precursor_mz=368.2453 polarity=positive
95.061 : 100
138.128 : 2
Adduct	[M+H]+
Formula	C21H29N5O
Smiles	Cn1cc(CNc2ccc(C(=O)NCC3CCN(C4CC4)CC3)cc2)cn1
Instrument	Bruker timsTOF Pro 2
Collision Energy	60 eV
Ccs	202.6
